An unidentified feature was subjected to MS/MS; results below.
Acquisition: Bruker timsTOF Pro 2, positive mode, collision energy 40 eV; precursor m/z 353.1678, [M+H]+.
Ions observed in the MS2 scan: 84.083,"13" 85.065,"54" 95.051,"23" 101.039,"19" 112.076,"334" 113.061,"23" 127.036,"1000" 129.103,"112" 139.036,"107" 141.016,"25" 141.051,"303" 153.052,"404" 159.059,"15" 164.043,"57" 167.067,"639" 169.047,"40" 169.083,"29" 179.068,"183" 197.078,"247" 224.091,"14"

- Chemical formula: C18H22F2N2O3
- Elucidated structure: C1CC(=O)NC(C)C1NC(=O)C1(c2ccc(F)cc2F)CCOCC1
